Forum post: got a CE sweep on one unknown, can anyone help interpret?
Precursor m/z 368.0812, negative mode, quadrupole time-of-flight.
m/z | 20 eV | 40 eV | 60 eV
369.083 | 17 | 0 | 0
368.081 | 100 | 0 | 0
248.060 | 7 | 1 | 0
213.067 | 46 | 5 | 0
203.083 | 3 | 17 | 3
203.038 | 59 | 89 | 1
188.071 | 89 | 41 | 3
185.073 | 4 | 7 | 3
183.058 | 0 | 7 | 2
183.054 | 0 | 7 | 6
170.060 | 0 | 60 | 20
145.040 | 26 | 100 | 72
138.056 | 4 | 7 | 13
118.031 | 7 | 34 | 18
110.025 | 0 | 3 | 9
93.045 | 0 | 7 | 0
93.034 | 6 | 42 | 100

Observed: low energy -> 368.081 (C19H15ClN3O3-) base peak; high energy -> 93.034 (C6H5O-) base peak.
{"adduct": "[M-H]-", "formula": "C19H16ClN3O3", "smiles": "O=C(c1ccccc1O)N1CCCC1c1nc(-c2cccc(Cl)c2)no1"}
